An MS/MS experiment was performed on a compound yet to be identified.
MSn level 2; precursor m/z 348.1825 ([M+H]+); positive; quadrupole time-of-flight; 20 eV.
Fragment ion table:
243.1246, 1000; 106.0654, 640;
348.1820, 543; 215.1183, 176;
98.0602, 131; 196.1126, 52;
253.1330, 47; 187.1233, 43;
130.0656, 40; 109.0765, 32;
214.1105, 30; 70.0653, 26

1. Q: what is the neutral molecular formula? C20H21N5O
2. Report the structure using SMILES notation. CC(c1cccnc1)N(C(=O)Cn1cc(-c2ccccc2)nn1)C1CC1
